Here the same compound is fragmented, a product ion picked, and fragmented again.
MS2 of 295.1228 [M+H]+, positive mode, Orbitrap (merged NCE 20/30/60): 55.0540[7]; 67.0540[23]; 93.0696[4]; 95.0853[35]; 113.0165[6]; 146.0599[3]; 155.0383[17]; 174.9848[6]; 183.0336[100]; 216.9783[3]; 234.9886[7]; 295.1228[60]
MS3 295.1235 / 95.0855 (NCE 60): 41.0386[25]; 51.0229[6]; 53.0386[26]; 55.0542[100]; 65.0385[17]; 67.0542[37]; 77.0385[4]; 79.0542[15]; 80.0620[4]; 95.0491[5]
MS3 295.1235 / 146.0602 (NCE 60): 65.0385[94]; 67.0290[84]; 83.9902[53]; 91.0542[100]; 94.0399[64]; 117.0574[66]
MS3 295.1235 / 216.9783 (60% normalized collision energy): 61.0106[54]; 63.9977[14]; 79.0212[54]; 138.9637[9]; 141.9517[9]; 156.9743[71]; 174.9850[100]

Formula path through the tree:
C13H19N4O2S+, minus C6H8N4O2S gives C7H11+
1. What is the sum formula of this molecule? C13H18N4O2S
2. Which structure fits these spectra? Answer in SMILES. CC1CC(Nc2ncc3c(n2)SCC(=O)N3)CCC1O
